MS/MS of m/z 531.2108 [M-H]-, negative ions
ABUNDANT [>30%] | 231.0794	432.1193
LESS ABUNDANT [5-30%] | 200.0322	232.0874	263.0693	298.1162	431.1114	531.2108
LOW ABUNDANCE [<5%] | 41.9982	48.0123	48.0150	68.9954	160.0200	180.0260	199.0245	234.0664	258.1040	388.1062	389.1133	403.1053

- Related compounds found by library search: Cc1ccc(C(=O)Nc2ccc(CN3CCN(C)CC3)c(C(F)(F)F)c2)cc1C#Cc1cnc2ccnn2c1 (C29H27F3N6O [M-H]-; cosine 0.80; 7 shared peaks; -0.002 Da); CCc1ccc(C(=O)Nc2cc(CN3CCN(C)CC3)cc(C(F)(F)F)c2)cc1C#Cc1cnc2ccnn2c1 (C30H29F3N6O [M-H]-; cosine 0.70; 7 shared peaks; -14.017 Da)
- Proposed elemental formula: C29H27F3N6O
- What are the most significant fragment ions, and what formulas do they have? 263.0693 C15H10F3O-, 232.0874 C15H10N3-
- Which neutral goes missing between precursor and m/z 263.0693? C14H16N6
- Any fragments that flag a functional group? 41.9982 = cyanate
- What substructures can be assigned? amide, tertiary amine, benzene ring, pyridine, piperazine, pyrazole, trifluoromethyl
- Structure, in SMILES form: Cc1ccc(C(=O)Nc2ccc(CN3CCN(C)CC3)c(C(F)(F)F)c2)cc1C#Cc1cnc2[nH]ncc2c1
- Instrument: Orbitrap ID-X
- Energy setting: NCE 45%
